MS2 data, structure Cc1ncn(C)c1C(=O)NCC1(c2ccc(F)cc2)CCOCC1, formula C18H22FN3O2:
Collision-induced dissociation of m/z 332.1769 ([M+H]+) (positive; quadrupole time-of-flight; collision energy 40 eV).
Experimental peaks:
strong (>30%): 96.068 [C5H8N2+] 332.177 [C18H23FN3O2+] 110.084 123.056 [C6H7N2O+] 140.082 [C6H10N3O+] 124.063 [C6H8N2O+] 97.076 [C5H9N2+]
medium (5-30%): 95.061 [C5H7N2+] 153.090 110.071 [C5H8N3+] 125.095 109.044 [C7H6F+] 109.076
weak (<5%): 152.082 [C7H10N3O+] 108.056 [C5H6N3+]
CCS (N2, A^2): 181.5
